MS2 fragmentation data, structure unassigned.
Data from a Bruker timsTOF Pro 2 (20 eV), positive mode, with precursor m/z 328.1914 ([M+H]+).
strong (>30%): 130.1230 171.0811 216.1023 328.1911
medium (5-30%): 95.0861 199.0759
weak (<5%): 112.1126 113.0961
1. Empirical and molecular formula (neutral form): C20H25NO3
2. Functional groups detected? amide, alcohol, methoxy, benzene ring
3. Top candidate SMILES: COc1ccc2cccc(CC(=O)NC3CCC(CO)CC3)c2c1
